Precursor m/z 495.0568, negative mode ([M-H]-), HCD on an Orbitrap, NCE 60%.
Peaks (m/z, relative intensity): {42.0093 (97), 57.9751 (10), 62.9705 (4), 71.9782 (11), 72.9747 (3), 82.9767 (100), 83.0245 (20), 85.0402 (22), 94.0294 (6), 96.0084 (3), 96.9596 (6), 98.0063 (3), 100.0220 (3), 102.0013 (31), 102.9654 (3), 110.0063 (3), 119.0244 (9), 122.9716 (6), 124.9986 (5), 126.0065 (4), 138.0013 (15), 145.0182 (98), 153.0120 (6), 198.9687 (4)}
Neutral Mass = 496.0646
Formula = C15H18F2N6O7S2
Fragments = 122.9716 C3HF2OS-; 85.0402 C3H5N2O-; 83.0245 C3H3N2O-; 82.9767 CHF2S-; 57.9751 CNS-
Class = Organic acids and derivatives > Carboxylic acids and derivatives > Amino acids, peptides, and analogues
Smiles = COC1(NC(=O)CSC(F)F)C(=O)N2C(C(=O)O)=C(CSc3nnnn3CCO)COC21
Name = Flomoxef
